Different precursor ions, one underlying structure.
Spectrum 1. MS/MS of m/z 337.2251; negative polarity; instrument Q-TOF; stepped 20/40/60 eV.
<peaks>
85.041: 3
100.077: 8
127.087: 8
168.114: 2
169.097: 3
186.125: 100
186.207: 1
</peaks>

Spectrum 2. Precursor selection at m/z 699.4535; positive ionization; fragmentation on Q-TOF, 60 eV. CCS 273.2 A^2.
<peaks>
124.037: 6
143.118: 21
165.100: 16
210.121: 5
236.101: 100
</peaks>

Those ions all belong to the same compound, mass 338.2324 from 337.2251 as [M-H]-; 338.2321 from 699.4535 as [2M+Na]+.
Molecular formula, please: C17H30N4O3
Assign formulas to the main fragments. from the [2M+Na]+ precursor, 236.101 C9H15N3NaO3+, 210.121 C8H17N3NaO2+, 165.100 C7H14N2NaO+, 143.118 C7H15N2O+
Predicted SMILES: CC(C)NC(=O)CN(C)CC(=O)NC(=O)NCCC1=CCCCC1
